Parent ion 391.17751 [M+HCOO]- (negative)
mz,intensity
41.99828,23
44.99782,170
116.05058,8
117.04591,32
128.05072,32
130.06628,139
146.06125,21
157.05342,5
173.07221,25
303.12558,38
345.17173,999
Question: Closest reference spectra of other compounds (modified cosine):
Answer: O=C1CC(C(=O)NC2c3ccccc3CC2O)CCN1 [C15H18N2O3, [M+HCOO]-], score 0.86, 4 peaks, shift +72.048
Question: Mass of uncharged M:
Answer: 346.1794
Question: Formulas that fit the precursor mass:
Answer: C21H22N4O (-0.2 ppm), C10H27FN6O4S (-1.6 ppm), C11H28F2N6S2 (+2.4 ppm), C11H28FN4O5P (+3.4 ppm), C20H26O5 (+3.7 ppm); 24 CHNOPSFCl formulas within 5 ppm
Question: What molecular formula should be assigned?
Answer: C21H22N4O
Question: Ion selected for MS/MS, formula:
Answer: C22H23N4O3-
Question: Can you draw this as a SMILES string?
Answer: CC(C)n1cnc2cc(CNC(=O)Cc3c[nH]c4ccccc34)ccc21
Question: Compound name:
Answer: 2-(1H-INDOL-3-YL)-N-{[1-(PROPAN-2-YL)-1H-1,3-BENZODIAZOL-5-YL]METHYL}ACETAMIDE
Question: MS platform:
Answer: Orbitrap ID-X, MSn scans merged into one pseudo-MS2
Question: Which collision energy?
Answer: stepped or merged NCE 15/20/40/60
